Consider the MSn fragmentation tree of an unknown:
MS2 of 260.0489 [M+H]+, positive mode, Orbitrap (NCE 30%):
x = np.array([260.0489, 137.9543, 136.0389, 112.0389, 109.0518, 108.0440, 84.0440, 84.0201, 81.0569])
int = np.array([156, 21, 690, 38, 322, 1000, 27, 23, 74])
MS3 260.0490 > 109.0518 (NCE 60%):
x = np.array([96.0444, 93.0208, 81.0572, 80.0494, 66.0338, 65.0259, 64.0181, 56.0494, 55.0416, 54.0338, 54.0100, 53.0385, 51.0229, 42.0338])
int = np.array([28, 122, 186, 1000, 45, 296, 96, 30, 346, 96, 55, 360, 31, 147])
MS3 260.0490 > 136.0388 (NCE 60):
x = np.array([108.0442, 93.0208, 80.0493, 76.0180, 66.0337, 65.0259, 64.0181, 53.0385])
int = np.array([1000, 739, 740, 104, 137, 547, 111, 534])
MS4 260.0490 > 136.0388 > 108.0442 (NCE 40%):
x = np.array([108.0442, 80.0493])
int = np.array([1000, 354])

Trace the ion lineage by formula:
C12H10N3O2S+ -(C6H3N2OS)-> C6H7NO+
Formula	C12H9N3O2S
Smiles	Cn1c(-c2nc(-c3ccsc3)no2)cccc1=O
